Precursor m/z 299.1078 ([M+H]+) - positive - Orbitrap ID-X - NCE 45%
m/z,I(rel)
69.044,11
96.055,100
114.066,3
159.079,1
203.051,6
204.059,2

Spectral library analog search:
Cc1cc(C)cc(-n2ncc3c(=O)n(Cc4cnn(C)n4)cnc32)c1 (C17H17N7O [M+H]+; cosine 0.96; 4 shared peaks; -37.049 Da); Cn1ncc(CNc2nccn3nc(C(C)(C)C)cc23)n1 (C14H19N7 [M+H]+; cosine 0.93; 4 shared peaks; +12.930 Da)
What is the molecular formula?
C14H14N6S
Note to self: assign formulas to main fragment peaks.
203.051 C10H9N3S+, 96.055 C4H6N3+
Annotated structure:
Cc1cc(SCc2cnn(C)n2)nc(-c2ccccn2)n1
